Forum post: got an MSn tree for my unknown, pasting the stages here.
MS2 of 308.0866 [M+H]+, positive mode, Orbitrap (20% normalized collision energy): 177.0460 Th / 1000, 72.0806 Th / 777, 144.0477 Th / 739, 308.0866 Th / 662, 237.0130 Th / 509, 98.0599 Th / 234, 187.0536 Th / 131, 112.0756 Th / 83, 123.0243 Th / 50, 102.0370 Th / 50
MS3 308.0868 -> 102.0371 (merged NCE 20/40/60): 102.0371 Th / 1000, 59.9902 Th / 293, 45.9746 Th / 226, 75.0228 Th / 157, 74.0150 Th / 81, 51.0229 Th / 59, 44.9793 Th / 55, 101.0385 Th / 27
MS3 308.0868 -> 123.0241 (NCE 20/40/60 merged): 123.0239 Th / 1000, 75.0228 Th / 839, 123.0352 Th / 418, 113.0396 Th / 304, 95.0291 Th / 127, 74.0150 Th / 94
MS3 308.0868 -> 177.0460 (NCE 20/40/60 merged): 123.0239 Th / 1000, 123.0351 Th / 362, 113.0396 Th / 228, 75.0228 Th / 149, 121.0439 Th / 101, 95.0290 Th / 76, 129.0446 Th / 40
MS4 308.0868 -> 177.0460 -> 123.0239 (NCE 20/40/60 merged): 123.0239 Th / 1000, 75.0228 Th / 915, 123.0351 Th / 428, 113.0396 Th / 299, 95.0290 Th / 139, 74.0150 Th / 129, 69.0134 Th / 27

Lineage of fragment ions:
C14H15FN3O2S+ -(C10H7FN2O2)-> C4H8NS+
FORMULA	C14H14FN3O2S
SMILES	n1nc(-c2ccccc2F)oc1SCC(=O)N1CCCC1
